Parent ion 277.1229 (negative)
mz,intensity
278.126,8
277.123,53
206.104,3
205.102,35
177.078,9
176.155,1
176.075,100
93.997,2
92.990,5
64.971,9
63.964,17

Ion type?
[M-H]-
State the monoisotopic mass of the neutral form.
278.1300
Which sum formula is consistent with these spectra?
C11H22N2O4S
Present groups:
carboxylic acid, sulfonamide, piperidine
Q: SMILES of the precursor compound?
CCC1CCN(S(=O)(=O)N(C)C(C)C(=O)O)CC1
Chemical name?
2-{[(4-ethylpiperidin-1-yl)sulfonyl](methyl)amino}propanoic acid
MS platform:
Bruker timsTOF Pro 2
CE:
stepped 20/40/60 eV
Collision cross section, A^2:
164.4
